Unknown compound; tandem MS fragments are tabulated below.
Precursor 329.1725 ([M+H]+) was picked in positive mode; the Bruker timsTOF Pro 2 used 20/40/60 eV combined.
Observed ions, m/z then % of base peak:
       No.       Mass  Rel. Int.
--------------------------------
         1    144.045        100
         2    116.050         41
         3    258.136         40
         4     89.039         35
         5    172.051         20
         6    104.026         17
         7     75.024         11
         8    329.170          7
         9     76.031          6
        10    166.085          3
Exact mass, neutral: 328.1648. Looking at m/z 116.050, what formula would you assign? C8H6N+. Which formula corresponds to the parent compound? C16H20N6O2. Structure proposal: c1cc(C(=O)N2CCN(C(=O)NCC)CC2)ccc1-n1ccnn1.
